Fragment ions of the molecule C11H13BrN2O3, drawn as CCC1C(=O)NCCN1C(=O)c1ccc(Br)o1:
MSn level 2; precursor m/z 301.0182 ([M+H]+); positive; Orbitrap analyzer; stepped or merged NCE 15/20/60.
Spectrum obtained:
Big peaks, above 30% of base peak at m/z 172.9233 [C5H2BrO2+] 215.9656 [C7H7BrNO2+] 273.0235 [C10H14BrN2O2+].
Mid-size peaks, 5-30% at m/z 87.0677 [C4H9NO+] 301.0183 [C11H14BrN2O3+].
Small peaks, below 5% at m/z 57.0572 [C3H7N+] 86.0599 [C4H8NO+] 116.9334 [C3H2Br+].
